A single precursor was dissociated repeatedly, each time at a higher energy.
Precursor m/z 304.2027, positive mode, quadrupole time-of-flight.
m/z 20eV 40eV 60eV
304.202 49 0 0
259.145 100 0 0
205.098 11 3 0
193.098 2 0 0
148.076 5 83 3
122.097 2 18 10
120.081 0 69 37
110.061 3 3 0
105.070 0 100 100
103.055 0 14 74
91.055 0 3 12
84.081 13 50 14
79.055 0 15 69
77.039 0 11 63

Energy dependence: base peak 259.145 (C15H19N2O2+) at low CE -> 105.070 (C8H9+) at high CE.
What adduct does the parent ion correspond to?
[M+H]+
Major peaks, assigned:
259.145 C15H19N2O2+; 205.098 C11H13N2O2+; 148.076 C9H10NO+; 122.097 C8H12N+; 120.081 C8H10N+; 105.070 C8H9+; 103.055 C8H7+; 91.055 C7H7+
Composition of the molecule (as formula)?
C17H25N3O2
What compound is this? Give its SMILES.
CCc1cccc(NC(=O)C(=O)NCC(C2CC2)N(C)C)c1
